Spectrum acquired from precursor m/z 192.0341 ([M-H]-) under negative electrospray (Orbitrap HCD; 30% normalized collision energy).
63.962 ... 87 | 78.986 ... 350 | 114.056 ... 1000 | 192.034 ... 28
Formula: C6H11NO4S
Rdbe: 2
Smiles: OC(=O)C1CCCN1S(C)(=O)=O
Name: 1-(methylsulfonyl)pyrrolidine-2-carboxylic acid
